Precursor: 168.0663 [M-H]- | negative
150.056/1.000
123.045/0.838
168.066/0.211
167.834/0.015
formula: C8H11NO3
class: Phenols / Benzenediols
np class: Alkaloids > Tyrosine alkaloids
groups: phenol; alcohol; primary amine; benzene ring
name: norepinephrine
smiles: NCC(O)c1ccc(O)c(O)c1
reported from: Vicia faba, Portulaca oleracea, Homo sapiens, Portulaca grandiflora
instrument: Orbitrap ID-X
collision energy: 20% (normalized)
